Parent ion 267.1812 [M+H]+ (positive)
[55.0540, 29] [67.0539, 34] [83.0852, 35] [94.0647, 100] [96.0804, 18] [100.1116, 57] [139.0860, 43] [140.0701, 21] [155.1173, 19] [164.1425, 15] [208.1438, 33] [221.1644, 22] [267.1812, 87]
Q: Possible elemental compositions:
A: C13H22N4O2 (-1.3 ppm), C8H23ClN8 (+1.9 ppm), C12H26O6 (+3.7 ppm)
Q: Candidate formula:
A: C13H22N4O2
Q: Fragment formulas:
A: 100.1116 C6H14N+; 94.0647 C6H8N+; 83.0852 C6H11+; 67.0539 C5H7+; 55.0540 C4H7+
Q: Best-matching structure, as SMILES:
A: CC(C)CC(O)CNC(=O)Cn1cc(C2CC2)nn1
Q: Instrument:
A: Orbitrap ID-X
Q: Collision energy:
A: NCE 20
